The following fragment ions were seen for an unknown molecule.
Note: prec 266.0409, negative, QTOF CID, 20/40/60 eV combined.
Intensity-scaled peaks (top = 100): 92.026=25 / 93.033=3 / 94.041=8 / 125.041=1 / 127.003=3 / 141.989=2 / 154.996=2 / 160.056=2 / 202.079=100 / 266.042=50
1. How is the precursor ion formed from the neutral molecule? [M-H]-
2. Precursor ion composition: C11H9FN3O2S-
3. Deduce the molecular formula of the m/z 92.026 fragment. C4H2N3-
4. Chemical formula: C11H10FN3O2S
5. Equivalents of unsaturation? 8
6. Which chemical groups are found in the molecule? aniline nitrogen; sulfonamide; benzene ring; pyrimidine; aryl fluoride
7. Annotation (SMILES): c1ccc(F)c(C)c1S(=O)(=O)Nc1ncccn1
8. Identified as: 3-fluoro-2-methyl-N-(pyrimidin-2-yl)benzene-1-sulfonamide
